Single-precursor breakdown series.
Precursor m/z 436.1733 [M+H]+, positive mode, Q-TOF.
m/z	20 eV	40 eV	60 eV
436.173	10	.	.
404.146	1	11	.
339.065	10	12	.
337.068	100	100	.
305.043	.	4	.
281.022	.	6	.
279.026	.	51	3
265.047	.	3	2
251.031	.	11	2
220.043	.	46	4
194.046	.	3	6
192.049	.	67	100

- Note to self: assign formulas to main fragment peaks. 404.146 C20H26N3O2S2+; 337.068 C15H17N2O3S2+; 279.026 C12H11N2O2S2+; 251.031 C11H11N2OS2+; 220.043 C11H10NO2S+
- Suggest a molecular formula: C21H29N3O3S2
- SMILES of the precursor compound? COCCn1c(SCC(=O)NC2CCCCC2)nc2sc3c(c2c1=O)CCCC3
